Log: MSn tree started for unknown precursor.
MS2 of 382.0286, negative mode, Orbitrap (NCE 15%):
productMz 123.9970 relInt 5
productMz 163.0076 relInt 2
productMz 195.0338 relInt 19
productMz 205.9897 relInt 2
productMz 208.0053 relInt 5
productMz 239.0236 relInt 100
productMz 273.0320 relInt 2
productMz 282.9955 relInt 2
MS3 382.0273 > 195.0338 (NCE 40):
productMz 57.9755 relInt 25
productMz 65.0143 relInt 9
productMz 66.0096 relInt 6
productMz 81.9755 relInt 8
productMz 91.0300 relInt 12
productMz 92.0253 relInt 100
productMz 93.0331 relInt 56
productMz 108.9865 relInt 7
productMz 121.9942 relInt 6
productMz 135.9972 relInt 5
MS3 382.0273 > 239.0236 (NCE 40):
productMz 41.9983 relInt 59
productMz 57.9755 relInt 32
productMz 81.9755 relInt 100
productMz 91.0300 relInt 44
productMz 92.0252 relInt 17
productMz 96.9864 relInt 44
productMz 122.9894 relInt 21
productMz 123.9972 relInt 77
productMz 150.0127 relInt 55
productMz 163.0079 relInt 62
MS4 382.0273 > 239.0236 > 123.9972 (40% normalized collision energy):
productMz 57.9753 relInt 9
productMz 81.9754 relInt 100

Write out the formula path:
C13H12N5O5S2- -(C5H5NO2S)-> C8H7N4O3S- -(C4H5NO3)-> C4H2N3S-
- Ion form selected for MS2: [M-H]-
- Which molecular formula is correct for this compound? C13H13N5O5S2
- Suggested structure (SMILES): CON=C(C(=O)NC1C(=O)N2C(C(=O)O)=CCSC12)c1csc(N)n1
- Name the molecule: ceftizoxime
